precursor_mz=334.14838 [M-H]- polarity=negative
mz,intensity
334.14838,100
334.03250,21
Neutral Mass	335.1555
Candidate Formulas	C16H19F2N5O (-0.3 ppm), C18H25NO3S (+0.4 ppm), C16H27F2NS2 (+1.1 ppm), C13H26ClN5OS (+3.0 ppm), C13H25F4NO2S (+4.3 ppm); 17 CHNOPSFCl formulas within 5 ppm
Formula	C18H25NO3S
Precursor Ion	C18H24NO3S-
Instrument	Orbitrap ID-X
Collision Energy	NCE 20
